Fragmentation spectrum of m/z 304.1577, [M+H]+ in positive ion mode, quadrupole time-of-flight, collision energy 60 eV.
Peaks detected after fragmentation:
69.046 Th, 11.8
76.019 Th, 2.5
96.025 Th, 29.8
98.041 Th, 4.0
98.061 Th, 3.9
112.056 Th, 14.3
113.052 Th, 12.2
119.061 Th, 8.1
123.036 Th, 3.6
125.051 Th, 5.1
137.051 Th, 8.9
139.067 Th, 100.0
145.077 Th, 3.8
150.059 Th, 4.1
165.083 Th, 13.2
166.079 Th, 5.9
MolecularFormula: C15H18FN5O. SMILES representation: O=C(CCn1cccn1)N1CCN(c2ncccc2F)CC1.
